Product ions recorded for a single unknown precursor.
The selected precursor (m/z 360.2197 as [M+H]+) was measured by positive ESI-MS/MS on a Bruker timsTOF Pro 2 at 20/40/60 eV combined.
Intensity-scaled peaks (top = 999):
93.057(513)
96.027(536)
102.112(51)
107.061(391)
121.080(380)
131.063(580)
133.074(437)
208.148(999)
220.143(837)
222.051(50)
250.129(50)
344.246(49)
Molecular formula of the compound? C19H26FN5O
Putative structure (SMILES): CCN1C(=O)CCC(CNC(C)c2cncc(F)c2)C1c1cnn(C)c1
Identify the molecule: (5R,6S)-1-ethyl-5-({[1-(5-fluoropyridin-3-yl)ethyl]amino}methyl)-6-(1-methyl-1H-pyrazol-4-yl)piperidin-2-one
